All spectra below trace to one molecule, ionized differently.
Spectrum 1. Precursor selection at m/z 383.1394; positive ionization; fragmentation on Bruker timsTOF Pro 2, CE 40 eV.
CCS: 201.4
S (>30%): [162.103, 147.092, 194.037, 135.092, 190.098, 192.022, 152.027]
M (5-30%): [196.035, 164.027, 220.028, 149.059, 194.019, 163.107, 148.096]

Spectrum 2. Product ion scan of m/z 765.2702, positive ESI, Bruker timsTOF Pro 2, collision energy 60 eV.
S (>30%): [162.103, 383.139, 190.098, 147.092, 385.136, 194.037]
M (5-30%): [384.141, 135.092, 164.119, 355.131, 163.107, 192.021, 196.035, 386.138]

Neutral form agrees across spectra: 382.1321 from 383.1394 as [M+H]+; 382.1315 from 765.2702 as [2M+H]+.
- Empirical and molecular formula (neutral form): C19H19ClN6O
- Exercise: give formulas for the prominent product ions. from the [M+H]+ precursor, 220.028 C10H7ClN3O+, 190.098 C10H12N3O+, 162.103 C9H12N3+, 147.092 C9H11N2+, 135.092 C8H11N2+
- Which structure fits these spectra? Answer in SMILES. Clc1cccc(-n2nnc(C(=O)N3CCc4c(ncn4C4CC4)C3)c2C)c1
